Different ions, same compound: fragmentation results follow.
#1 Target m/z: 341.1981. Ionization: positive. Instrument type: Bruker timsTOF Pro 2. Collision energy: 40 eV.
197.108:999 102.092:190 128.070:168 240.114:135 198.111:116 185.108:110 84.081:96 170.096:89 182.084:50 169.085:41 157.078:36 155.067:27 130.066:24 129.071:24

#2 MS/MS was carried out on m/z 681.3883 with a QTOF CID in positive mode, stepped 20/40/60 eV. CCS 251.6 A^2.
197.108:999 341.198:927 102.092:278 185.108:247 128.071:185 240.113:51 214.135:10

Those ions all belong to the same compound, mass 340.1908 from 341.1981 as [M+H]+, 340.1905 from 681.3883 as [2M+H]+.
Question: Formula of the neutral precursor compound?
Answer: C19H24N4O2
Question: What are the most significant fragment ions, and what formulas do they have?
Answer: from the [M+H]+ precursor, 240.114 C14H14N3O+, 197.108 C13H13N2+, 185.108 C12H13N2+, 128.070 C6H10NO2+, 102.092 C5H12NO+
Question: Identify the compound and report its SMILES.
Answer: O=C(NCc1ccc(-n2ccc(C3CC3)n2)cc1)N1CCCC1CO
